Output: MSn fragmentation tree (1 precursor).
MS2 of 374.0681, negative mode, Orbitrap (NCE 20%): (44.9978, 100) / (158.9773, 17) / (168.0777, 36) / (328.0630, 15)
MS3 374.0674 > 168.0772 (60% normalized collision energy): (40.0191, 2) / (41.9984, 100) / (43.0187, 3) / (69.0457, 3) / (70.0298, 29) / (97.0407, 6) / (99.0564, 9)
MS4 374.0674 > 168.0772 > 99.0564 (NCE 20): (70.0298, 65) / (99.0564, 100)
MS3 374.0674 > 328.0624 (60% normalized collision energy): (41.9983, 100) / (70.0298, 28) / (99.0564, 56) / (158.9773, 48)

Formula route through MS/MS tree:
C15H18Cl2N3O4- -(C8H8Cl2O2)-> C7H10N3O2- -(C3H3NO)-> C4H7N2O-
C15H18Cl2N3O4- -(CH2O2)-> C14H16Cl2N3O2-
Adduct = [M+HCOO]-
Formula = C14H17Cl2N3O2
Smiles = CC(Cc1ccc(Cl)cc1Cl)NC(=O)N1CCNC(=O)C1
Name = N-[1-(2,4-dichlorophenyl)propan-2-yl]-3-oxopiperazine-1-carboxamide
